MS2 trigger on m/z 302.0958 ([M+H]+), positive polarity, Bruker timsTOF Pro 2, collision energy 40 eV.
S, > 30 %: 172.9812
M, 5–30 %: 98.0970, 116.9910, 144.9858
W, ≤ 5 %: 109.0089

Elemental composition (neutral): C14H17ClFNO3. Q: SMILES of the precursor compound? N1(C(=O)c2cc(F)c(O)c(Cl)c2)CCC(C)C(OC)C1.
